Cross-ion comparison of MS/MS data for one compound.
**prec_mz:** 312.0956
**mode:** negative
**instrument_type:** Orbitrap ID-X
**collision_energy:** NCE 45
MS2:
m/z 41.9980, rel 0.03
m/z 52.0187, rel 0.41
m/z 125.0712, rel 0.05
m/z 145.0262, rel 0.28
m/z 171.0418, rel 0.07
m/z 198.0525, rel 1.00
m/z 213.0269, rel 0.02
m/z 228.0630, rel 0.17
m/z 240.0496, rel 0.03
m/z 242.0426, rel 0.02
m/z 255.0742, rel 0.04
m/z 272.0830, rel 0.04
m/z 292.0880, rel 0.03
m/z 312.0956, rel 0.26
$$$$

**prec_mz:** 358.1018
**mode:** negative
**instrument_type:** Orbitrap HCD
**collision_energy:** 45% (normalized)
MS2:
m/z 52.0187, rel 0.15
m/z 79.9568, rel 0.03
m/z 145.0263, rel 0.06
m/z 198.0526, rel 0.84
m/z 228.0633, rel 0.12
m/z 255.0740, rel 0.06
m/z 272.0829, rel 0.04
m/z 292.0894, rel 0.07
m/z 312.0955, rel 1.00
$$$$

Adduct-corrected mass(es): 313.1029 from 312.0956 as [M-H]-, 313.1036 from 358.1018 as [M+HCOO]-.
Determine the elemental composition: C14H14F3N3O2. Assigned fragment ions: from the [M+HCOO]- precursor, 312.0955 C14H13F3N3O2-, 292.0894 C14H12F2N3O2-, 272.0829 C14H11FN3O2-, 145.0263 C7H4F3-. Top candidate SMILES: Cn1c(NCc2cccc(C(F)(F)F)c2)cc(=O)n(C)c1=O.
